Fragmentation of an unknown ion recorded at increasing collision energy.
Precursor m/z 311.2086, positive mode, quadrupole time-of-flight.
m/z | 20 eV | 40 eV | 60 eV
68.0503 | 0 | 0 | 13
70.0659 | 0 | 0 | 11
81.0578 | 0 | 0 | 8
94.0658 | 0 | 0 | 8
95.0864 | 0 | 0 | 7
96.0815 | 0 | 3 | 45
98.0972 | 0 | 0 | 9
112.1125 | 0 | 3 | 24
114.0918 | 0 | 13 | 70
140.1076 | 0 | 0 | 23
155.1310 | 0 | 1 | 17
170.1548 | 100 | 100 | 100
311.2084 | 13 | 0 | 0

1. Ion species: [M+H]+
2. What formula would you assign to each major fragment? 170.1548 C10H20NO+, 140.1076 C8H14NO+, 114.0918 C6H12NO+, 112.1125 C7H14N+, 96.0815 C6H10N+, 70.0659 C4H8N+, 68.0503 C4H6N+
3. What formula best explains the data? C15H26N4O3
4. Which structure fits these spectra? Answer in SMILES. N1(C(C(=O)N(C)Cc2ncon2)C(C)C)CC(C)OC(C)C1
5. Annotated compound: 2-(2,6-dimethylmorpholin-4-yl)-N,3-dimethyl-N-[(1,2,4-oxadiazol-3-yl)methyl]butanamide
